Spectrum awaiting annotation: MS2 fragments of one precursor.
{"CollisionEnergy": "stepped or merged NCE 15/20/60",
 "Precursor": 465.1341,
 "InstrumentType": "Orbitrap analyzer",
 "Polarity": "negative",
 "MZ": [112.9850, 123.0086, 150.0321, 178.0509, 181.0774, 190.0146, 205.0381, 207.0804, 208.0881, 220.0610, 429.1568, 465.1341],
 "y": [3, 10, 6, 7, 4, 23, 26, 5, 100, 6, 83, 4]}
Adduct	[M+Cl]-
Precursor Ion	C24H22ClN4O4-
Formula	C24H22N4O4
Groups	amide, methoxy, benzene ring, imidazole
Smiles	COc1ccc(C(=O)NCC(=O)Nc2ccc(-n3cnc4ccccc43)cc2)cc1OC
